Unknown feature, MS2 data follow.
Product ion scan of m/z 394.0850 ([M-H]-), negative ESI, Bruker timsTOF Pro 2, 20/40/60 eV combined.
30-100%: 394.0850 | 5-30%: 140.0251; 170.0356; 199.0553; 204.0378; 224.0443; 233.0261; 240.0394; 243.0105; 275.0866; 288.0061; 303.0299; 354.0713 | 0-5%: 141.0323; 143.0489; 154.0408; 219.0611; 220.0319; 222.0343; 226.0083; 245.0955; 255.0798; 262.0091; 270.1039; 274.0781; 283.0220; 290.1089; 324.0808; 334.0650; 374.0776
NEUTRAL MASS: 395.0915
PRECURSOR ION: C18H15F3N3O2S-
FRAGMENTS: 354.0713 C18H13FN3O2S-, 288.0061 C10H5F3N3O2S-, 224.0443 C10H5F3N3-
FORMULA: C18H16F3N3O2S
RDBE: 11
GROUPS: aniline nitrogen, benzene ring, pyrimidine, trifluoromethyl
SMILES: CS(=O)(=O)c1ccc2ncnc(NC(Cc3ccccc3)C(F)(F)F)c2c1
